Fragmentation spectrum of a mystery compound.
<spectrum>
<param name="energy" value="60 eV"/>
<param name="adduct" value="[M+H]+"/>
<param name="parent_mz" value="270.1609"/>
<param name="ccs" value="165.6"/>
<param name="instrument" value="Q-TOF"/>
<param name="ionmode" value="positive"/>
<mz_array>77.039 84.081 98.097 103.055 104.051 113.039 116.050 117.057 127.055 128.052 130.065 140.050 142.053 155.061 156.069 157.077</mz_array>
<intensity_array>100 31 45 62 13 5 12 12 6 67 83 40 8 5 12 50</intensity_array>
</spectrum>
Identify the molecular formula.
C16H19N3O
Which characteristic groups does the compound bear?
amide; benzene ring; piperidine; pyrazole
What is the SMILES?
O=C(Cn1ccc(-c2ccccc2)n1)N1CCCCC1
Assigned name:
2-(3-phenyl-1H-pyrazol-1-yl)-1-(piperidin-1-yl)ethan-1-one
